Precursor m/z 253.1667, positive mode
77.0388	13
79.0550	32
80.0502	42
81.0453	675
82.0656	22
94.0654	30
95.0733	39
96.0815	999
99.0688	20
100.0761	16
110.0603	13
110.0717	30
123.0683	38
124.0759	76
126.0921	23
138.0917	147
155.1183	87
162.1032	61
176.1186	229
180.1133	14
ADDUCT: [M+H]+
NEUTRAL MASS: 252.1586
FORMULA: C12H20N4O2
GROUPS: amide; alcohol; tertiary amine; piperidine; pyrazole
SMILES: CNC(=O)CC1(O)CCCN(Cc2cc[nH]n2)C1
INSTRUMENT: Bruker timsTOF Pro 2
COLLISION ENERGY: 40 eV
CCS: 157.4
